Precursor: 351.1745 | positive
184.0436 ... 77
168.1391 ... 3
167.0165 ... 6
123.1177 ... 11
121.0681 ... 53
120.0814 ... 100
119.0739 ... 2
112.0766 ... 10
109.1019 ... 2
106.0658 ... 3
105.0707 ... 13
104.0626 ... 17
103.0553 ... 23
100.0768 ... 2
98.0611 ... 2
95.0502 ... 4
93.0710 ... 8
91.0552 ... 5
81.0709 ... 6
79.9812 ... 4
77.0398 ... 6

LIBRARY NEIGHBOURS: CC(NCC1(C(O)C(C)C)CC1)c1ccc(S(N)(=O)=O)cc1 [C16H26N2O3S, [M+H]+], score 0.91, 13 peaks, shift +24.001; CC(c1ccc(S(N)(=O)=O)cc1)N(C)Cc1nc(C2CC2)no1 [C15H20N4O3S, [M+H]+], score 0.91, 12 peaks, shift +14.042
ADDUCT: [M+H]+
FORMULA: C18H26N2O3S
FRAGMENTS: 184.0436 C8H10NO2S+; 123.1177 C9H15+; 120.0814 C8H10N+; 112.0766 C6H10NO+; 105.0707 C8H9+; 104.0626 C8H8+; 103.0553 C8H7+; 93.0710 C7H9+
GROUPS: amide; sulfonamide; benzene ring
SMILES: CC(C)=CC1C(C(=O)NC(C)c2ccc(S(N)(=O)=O)cc2)C1(C)C
INSTRUMENT: Bruker timsTOF Pro 2
COLLISION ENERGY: 40 eV
CCS: 196.1
